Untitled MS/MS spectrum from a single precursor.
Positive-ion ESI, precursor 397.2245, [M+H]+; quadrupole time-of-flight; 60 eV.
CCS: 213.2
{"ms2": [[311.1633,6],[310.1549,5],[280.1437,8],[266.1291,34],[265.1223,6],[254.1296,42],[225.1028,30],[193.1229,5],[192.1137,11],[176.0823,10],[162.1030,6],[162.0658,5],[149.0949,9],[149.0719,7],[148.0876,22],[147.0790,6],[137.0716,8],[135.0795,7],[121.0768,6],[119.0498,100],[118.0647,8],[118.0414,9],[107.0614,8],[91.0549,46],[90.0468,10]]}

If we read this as [M+H]+, the neutral should be 397.2245 - 1.0073 = 396.2172 Da.
We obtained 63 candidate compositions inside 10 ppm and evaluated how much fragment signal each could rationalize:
C22H28N4O3 +2.7 ppm, 96%
C16H29N8O2P +5.3 ppm, 97%
C19H32N4O3S -5.8 ppm, 74%
Parsimony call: C22H28N4O3 (+2.7 ppm, RDBE 11) beats C16H29N8O2P, which covers the fragments equally but needs more heteroatom kinds.
The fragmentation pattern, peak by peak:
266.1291 C16H16N3O+, loss of C6H13NO2
254.1296 C15H16N3O+, loss of C7H13NO2
225.1028 C14H13N2O+, loss of C8H16N2O2
192.1137 C10H14N3O+, loss of C12H15NO2
176.0823 C9H10N3O+, loss of C13H19NO2
148.0876 C8H10N3+, loss of C14H19NO3
119.0498 C8H7O+, loss of C14H22N4O2
91.0549 C7H7+, loss of C15H22N4O3; benzyl/tropylium
90.0468 C7H6+, loss of C15H23N4O3
The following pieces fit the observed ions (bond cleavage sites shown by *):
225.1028 *Cc1cccc(C(=O)Nc2ccc(*)nc2C)c1
192.1137 *Nc1ccc(N2CCOCC2)nc1C
176.0823 *Nc1ccc(N2CCOCC2)nc1*
119.0498 *Cc1cccc(C(*)=O)c1
Conclusion: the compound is Cc1nc(N2CCOCC2)ccc1NC(=O)c1cccc(CN2CCOCC2)c1, formula C22H28N4O3.
